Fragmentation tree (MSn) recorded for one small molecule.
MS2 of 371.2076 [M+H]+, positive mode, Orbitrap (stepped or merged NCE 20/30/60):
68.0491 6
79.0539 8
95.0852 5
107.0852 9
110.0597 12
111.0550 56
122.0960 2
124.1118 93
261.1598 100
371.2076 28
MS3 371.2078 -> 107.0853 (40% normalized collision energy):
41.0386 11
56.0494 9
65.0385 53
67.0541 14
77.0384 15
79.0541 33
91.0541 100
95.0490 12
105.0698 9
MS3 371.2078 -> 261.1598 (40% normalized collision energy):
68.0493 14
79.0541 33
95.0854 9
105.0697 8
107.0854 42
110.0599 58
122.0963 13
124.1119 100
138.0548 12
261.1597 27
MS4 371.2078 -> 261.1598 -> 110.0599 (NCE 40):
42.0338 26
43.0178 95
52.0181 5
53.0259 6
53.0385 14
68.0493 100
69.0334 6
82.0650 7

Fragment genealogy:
C20H27N4O3+ -(C12H16N4O3)-> C8H11+
C20H27N4O3+ -(C5H6N2O)-> C15H21N2O2+ -(C9H13NO)-> C6H8NO+
- So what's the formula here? C20H26N4O3
- In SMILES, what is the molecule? C1CCC2(COc3ncc(C)cn3)CN(C(=O)Cc3c(C)noc3C)CC12
